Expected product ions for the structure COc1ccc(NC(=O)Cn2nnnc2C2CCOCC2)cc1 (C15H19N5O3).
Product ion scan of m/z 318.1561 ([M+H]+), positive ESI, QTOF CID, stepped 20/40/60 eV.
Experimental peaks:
80.049:7 94.066:7 95.049:15 108.044:22 122.060:84 123.067:43 124.076:23 136.076:35 139.087:10 151.087:7 157.097:12 162.055:7 180.089:8 218.119:16 262.156:67 290.151:100
